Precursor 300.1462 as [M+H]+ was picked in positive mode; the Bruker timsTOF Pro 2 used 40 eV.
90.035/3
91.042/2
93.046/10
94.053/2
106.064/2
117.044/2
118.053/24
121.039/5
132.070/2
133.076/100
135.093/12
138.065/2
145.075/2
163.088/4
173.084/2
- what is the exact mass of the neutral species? 299.1382
- Which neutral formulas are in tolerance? C15H17N5O2 (+2.3 ppm), C10H18ClN9 (+5.2 ppm), C10H15F2N9 (-9.8 ppm); 26 CHNOPSFCl formulas within 10 ppm
- What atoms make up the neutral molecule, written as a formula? C15H17N5O2
- Precursor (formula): C15H18N5O2+
- Key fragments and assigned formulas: 135.093 C8H11N2+; 133.076 C8H9N2+; 118.053 C7H6N2+
- Translate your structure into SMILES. Cc1cnc(C(=O)NC2(c3ncccn3)CCOCC2)cn1
